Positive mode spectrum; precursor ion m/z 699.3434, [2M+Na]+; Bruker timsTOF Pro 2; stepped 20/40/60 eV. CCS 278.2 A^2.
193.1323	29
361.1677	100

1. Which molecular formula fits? C16H26N4O2S
2. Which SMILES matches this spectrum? CCc1nc(NC(=O)N2CC(N3CCOCC3)CC2C)sc1C
